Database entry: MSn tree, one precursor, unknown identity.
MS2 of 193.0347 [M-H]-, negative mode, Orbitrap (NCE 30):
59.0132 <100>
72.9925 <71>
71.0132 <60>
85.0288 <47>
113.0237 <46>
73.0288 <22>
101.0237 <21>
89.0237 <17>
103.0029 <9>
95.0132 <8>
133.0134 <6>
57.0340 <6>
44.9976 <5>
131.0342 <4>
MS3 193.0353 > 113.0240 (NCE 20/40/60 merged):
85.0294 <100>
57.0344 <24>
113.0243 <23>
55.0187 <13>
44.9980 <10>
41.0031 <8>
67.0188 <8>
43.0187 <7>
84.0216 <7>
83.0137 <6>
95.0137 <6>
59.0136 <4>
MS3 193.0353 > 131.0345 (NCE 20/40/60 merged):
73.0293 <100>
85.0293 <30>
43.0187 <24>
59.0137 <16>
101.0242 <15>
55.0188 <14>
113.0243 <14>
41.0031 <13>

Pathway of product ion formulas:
C6H9O7- -(CH4O4)-> C5H5O3-
C6H9O7- -(CH2O3)-> C5H7O4-
FORMULA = C6H10O7
NP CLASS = Carbohydrates > Saccharides
SMILES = O=C(O)C1OC(O)C(O)C(O)C1O
NAME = D-GalA
REPORTED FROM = Solanum lycopersicum, Eremurus turkestanicus, Eremurus roseolus, among others
